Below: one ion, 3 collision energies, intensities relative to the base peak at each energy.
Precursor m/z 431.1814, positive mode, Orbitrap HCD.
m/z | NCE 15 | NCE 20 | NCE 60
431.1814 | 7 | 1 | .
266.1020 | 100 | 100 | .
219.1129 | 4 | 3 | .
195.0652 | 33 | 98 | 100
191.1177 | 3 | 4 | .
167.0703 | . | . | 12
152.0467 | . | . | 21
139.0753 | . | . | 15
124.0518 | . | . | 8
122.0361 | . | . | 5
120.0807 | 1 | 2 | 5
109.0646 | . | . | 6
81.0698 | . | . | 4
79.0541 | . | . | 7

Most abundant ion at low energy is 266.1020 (C13H16NO5+); at high energy it is 195.0652 (C10H11O4+).
ADDUCT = [M+H]+
FRAGMENTS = 266.1020 C13H16NO5+; 195.0652 C10H11O4+; 167.0703 C9H11O3+; 152.0467 C8H8O3+; 139.0753 C8H11O2+
FORMULA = C22H26N2O7
SMILES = COc1cc(C(=O)NCCC(=O)NC(Cc2ccccc2)C(=O)O)cc(OC)c1OC
